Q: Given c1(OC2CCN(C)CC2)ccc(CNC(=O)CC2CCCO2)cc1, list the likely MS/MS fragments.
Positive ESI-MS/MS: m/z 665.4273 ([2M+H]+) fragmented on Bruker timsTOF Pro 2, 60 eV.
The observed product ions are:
98.0970(0.15)
192.1384(0.02)
204.1381(0.03)
333.2166(1.00)
Collision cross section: 271.5
